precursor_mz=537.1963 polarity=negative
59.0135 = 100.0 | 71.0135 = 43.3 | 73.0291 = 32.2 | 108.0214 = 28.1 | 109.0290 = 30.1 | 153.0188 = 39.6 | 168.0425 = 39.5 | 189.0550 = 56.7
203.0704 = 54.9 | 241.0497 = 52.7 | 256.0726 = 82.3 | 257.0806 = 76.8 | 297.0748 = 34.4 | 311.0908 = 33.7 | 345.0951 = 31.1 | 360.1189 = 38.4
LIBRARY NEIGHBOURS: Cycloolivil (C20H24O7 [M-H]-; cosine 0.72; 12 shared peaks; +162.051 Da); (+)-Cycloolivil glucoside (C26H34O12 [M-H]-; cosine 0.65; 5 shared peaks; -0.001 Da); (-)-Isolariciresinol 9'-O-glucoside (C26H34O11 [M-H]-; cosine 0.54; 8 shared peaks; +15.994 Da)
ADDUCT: [M-H]-
CANDIDATE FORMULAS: C30H32ClFN2O4 (+0.2 ppm), C25H37F3O5S2 (+0.2 ppm), C26H34O12 (-2.7 ppm); 235 CHNOPSFCl formulas within 5 ppm
FORMULA: C26H34O12
INSTRUMENT: Orbitrap ID-X
COLLISION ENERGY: NCE 60
